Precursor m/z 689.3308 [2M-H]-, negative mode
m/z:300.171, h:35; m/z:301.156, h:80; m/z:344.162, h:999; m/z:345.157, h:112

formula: C18H23N3O4
fragments: 344.162 C18H22N3O4-; 300.171 C17H22N3O2-
smiles: CC1CCCC(OC(C)C(=O)Nc2cccc(-c3noc(=O)[nH]3)c2)C1
instrument: Bruker timsTOF Pro 2
collision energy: 20/40/60 eV combined
ccs: 268.4
